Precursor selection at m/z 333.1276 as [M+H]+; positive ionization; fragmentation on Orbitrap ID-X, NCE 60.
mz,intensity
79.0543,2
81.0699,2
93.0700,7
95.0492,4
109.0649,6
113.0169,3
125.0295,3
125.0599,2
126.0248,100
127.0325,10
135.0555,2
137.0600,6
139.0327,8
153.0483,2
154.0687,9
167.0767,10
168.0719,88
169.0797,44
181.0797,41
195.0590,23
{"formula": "C17H20N2O3S", "fragments": "195.0590 C9H11N2OS+; 181.0797 C9H13N2S+; 169.0797 C8H13N2S+; 168.0719 C8H12N2S+; 154.0687 C8H12NS+; 139.0327 C6H7N2S+; 127.0325 C5H7N2S+; 126.0248 C5H6N2S+", "smiles": "C1Cc2nc(NC(=O)COc3ccc(OC)cc3)sc2CC1C"}
